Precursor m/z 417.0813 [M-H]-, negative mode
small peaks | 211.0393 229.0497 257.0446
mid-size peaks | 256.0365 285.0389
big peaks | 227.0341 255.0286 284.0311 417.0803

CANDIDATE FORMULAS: C15H27ClO7S2 (-0.2 ppm), C18H24Cl2N2O3S (+0.3 ppm), C20H17F2N2O4P (-2.0 ppm), C20H18O10 (-3.4 ppm), C11H21Cl2FN8O2S (+3.9 ppm); 133 CHNOPSFCl formulas within 5 ppm
FORMULA: C20H18O10
FRAGMENTS: 285.0389 C15H9O6-, 284.0311 C15H8O6-, 255.0286 C14H7O5-
NEUTRAL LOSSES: C5H8O4 (an anhydropentose) to 285.0389
CLASS: Flavonoids / Flavonoid glycosides
NP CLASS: Shikimates and Phenylpropanoids; Flavonoids; Flavonols
SMILES: c1cc(O)ccc1-c1oc2cc(O)cc(O)c2c(=O)c1OC1OCC(O)C(O)C1O
INSTRUMENT: Orbitrap ID-X
COLLISION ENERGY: stepped or merged NCE 20/45/60
